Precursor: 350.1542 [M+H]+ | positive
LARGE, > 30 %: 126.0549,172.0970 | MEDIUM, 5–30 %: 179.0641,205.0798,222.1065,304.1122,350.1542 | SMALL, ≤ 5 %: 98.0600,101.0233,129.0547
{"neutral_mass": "349.1460", "formula": "C17H23N3O3S", "smiles": "CCOC(=O)CCC(=O)NCCn1nc(C)c(-c2ccsc2)c1C", "instrument": "Orbitrap ID-X", "collision_energy": "NCE 30%"}
